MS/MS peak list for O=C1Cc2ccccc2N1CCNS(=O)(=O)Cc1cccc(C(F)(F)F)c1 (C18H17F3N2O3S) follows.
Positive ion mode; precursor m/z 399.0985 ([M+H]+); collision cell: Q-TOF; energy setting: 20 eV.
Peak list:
"132.082","0.03";"159.043","0.39" [C8H6F3+];"160.077","0.55";"175.087","0.04";
"223.054","0.08";"315.132","0.05";"318.110","0.08";"335.138","1.00";
"379.092","0.07" [C18H17F2N2O3S+];"399.100","0.25" [C18H18F3N2O3S+]
Collision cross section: 184.7
